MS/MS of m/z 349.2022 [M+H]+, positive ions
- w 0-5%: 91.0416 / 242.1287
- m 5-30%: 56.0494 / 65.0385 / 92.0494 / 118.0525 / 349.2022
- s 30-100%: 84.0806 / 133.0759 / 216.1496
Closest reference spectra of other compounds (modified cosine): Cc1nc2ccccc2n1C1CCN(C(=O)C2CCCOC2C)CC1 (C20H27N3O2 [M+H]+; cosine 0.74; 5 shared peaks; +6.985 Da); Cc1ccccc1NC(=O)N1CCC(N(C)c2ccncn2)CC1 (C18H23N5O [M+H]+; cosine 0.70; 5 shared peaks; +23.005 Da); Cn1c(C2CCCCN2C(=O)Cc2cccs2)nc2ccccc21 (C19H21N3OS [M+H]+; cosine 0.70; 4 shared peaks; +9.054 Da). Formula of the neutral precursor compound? C21H24N4O. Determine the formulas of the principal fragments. 216.1496 C13H18N3+; 133.0759 C8H9N2+; 84.0806 C5H10N+. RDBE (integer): 12. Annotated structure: Cn1c(C2CCCCN2C(=O)NCc2ccccc2)nc2ccccc21. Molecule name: N-benzyl-2-(1-methyl-1H-1,3-benzodiazol-2-yl)piperidine-1-carboxamide. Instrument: Orbitrap ID-X, MSn scans merged into one pseudo-MS2. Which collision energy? stepped or merged NCE 15/20/40/60.
